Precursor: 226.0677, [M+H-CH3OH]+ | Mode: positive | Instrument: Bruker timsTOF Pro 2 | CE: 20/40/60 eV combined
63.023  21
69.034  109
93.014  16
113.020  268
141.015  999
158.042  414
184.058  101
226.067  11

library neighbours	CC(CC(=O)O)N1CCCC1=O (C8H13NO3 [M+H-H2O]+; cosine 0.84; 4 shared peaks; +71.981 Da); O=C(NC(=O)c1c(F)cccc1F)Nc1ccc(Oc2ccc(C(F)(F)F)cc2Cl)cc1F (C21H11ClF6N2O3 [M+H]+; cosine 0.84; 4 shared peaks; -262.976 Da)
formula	C12H13F2NO3
fragments	184.058 C9H8F2NO+; 158.042 C7H6F2NO+; 141.015 C7H3F2O+; 113.020 C6H3F2+; 69.034 C4H5O+
rdbe	6
groups	ester, amide, methoxy, benzene ring, aryl fluoride
smiles	COC(=O)CC(C)NC(=O)c1c(F)cccc1F
